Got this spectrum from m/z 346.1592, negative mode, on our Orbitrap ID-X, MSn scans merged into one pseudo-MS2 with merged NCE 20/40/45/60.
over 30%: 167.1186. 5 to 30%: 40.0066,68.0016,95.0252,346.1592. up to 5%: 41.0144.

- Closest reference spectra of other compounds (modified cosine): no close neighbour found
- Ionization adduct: [M-H]-
- MONOISOTOPIC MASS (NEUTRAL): 347.1667
- Formulas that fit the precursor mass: C18H25N3O2S (-0.8 ppm), C9H27FN7O2PS (-1.1 ppm), C16H19F2N7 (-1.5 ppm), C26H21N (-2.7 ppm), C11H25N9S2 (-2.8 ppm); 26 CHNOPSFCl formulas within 5 ppm
- MolecularFormula: C18H25N3O2S
- Enter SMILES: CCCCC(CC)C(=O)Nc1nnc(Cc2ccc(OC)cc2)s1
